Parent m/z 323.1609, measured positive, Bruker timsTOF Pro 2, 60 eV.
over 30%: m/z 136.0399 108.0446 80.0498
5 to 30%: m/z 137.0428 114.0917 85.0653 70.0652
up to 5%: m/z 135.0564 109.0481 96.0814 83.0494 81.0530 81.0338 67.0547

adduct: [M+H]+
formula: C16H22N2O5
precursor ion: C16H23N2O5+
smiles: COC(=O)CCN(CC1CCCO1)C(=O)c1ccc(C)[nH]c1=O
name: methyl 3-[1-(6-methyl-2-oxo-1,2-dihydropyridin-3-yl)-N-[(oxolan-2-yl)methyl]formamido]propanoate
